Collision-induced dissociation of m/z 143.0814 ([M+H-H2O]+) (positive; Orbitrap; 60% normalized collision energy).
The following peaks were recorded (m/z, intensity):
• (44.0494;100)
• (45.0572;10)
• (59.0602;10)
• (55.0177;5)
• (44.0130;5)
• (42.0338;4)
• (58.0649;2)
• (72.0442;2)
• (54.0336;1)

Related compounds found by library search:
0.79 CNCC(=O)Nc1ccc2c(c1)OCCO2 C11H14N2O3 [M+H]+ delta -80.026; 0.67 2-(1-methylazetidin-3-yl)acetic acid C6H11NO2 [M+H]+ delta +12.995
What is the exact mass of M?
160.0848
What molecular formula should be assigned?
C6H12N2O3
Elemental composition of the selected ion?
C6H11N2O2+
Calculate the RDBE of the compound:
2
Assigned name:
Daminozide
Annotation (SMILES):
CN(C)NC(=O)CCC(=O)O
